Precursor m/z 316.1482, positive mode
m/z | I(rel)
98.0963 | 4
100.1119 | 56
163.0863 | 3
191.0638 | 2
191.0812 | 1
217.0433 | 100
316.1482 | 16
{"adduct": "[M+H]+", "neutral_mass": "315.1405", "candidate_formulas": "C9H23ClFN7S (+0.3 ppm), C11H20F3N3O4 (+1.1 ppm), C17H21N3OS (+1.2 ppm), C22H18FN (-4.5 ppm); 16 CHNOPSFCl formulas within 5 ppm", "formula": "C17H21N3OS", "precursor_ion": "C17H22N3OS+", "rdbe": "9", "smiles": "Cc1ccc(-c2nsc(C(=O)N3CCCC(C)C3)c2N)cc1", "instrument": "Orbitrap ID-X", "collision_energy": "NCE 30%"}
